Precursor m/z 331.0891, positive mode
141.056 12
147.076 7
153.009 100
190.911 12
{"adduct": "[M+H]+", "candidate_formulas": "C10H12F2N8OS (-1.4 ppm), C14H19ClN2O3S (+4.0 ppm), C10H23N2O4PS2 (-5.6 ppm), C15H20ClO4P (+9.2 ppm); 84 CHNOPSFCl formulas within 10 ppm", "formula": "C14H19ClN2O3S", "groups": "amide; sulfonamide; benzene ring; pyrrolidine; aryl chloride", "smiles": "CCNS(=O)(=O)C1CCN(C(=O)c2ccc(Cl)cc2C)C1", "name": "1-(4-chloro-2-methylbenzoyl)-N-ethylpyrrolidine-3-sulfonamide", "instrument": "Bruker timsTOF Pro 2", "collision_energy": "40 eV", "ccs": "169.8"}
